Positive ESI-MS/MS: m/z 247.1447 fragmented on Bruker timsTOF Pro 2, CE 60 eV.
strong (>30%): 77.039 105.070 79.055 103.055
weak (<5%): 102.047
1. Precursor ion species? [M+H]+
2. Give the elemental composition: C14H18N2O2
3. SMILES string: Cc1cccc(CN2C(=O)NC(C)C(C)C2=O)c1
